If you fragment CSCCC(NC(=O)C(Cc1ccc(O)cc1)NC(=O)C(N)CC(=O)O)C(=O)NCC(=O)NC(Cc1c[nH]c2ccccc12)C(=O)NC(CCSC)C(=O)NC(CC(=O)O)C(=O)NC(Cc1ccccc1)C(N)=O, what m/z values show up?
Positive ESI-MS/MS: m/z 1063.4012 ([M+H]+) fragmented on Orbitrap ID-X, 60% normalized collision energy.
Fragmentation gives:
56.050;30
61.011;32
85.040;37
91.054;43
104.053;42
130.066;53
132.081;75
136.076;95
146.061;48
159.092;100
187.088;31
251.104;41
